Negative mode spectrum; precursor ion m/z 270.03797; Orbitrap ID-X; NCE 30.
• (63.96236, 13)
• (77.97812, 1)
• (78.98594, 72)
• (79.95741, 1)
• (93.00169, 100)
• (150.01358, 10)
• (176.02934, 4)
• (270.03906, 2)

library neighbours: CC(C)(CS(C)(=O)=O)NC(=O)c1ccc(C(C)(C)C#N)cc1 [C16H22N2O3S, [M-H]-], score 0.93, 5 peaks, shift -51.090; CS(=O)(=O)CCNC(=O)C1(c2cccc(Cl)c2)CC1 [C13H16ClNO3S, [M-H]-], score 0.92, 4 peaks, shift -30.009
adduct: [M-H]-
neutral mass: 271.0449
formula: C10H13N3O2S2
precursor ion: C10H12N3O2S2-
smiles: CC(CS(C)(=O)=O)Nc1ncnc2ccsc12
